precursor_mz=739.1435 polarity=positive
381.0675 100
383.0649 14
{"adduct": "[2M+Na]+", "neutral_mass": "358.0769", "formula": "C13H18N4O4S2", "rdbe": "7", "instrument": "Bruker timsTOF Pro 2", "collision_energy": "40 eV", "ccs": "246.9"}
